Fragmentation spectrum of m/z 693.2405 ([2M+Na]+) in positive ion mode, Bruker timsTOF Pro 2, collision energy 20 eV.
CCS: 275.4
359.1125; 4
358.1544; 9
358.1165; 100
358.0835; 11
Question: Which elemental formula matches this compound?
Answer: C14H18ClN7O
